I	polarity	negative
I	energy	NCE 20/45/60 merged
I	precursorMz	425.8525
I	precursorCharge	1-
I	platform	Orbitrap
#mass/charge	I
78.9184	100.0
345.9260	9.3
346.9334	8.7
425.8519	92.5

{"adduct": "[M-H]-", "neutral_mass": "426.8610", "precursor_ion": "C15H7Br2ClNO2-", "fragments": "346.9334 C15H7BrClNO2-, 345.9260 C15H6BrClNO2-, 78.9184 Br-", "neutral_losses": "Br (a bromine radical) to 346.9334; BrH (hydrogen bromide) to 345.9260", "diagnostic_ions": "78.9184 = bromide", "formula": "C15H8Br2ClNO2", "rdbe": "11", "groups": "lactam; phenol; benzene ring; aryl chloride; aryl bromide", "smiles": "O=C1Nc2ccc(Cl)cc2C1=Cc1cc(Br)c(O)c(Br)c1"}
